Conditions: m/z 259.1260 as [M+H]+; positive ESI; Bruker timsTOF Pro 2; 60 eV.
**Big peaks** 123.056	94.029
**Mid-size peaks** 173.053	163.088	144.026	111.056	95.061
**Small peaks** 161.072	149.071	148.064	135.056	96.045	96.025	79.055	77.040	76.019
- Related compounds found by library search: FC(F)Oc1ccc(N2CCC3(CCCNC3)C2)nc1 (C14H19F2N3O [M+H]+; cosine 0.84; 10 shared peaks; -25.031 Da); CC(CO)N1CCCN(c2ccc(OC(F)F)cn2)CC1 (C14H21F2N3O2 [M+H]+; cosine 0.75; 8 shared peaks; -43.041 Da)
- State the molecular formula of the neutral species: C12H16F2N2O2
- Single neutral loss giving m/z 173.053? C5H10O
- Which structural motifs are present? alcohol; pyridine; pyrrolidine
- Best-matching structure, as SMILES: OCCC1CCCN1c1ccc(OC(F)F)cn1
